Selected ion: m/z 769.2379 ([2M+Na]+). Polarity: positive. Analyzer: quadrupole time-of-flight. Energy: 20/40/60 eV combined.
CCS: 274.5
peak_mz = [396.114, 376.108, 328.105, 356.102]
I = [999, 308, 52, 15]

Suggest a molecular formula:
C19H17F2N3O3
What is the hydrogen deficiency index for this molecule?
12
